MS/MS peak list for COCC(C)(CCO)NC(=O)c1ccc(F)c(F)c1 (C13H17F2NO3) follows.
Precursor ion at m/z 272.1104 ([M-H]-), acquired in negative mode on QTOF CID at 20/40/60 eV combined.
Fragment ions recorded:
{"m_z": [73.0086, 93.0139, 113.0215, 156.0255, 210.0733, 240.0834, 272.1098], "height": [2, 28, 69, 8, 14, 71, 100]}
Ion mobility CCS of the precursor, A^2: 169.7
